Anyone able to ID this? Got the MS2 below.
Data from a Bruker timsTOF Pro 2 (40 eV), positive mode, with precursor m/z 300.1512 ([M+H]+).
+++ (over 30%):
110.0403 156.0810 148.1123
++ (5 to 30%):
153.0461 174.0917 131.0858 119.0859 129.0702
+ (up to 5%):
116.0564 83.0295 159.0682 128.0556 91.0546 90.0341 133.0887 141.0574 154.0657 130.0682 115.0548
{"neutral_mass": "299.1434", "precursor_ion": "C17H19FN3O+", "fragments": "156.0810 C11H10N+; 148.1123 C10H14N+; 110.0403 C6H5FN+", "diagnostic_ions": "91.0546 = benzyl/tropylium", "formula": "C17H18FN3O", "rdbe": "10", "groups": "urea, benzene ring, pyridine, aryl fluoride", "smiles": "Cc1ccc2c(c1)CCN(C(=O)NCc1ncccc1F)C2", "name": "N-[(3-fluoropyridin-2-yl)methyl]-6-methyl-1,2,3,4-tetrahydroisoquinoline-2-carboxamide"}
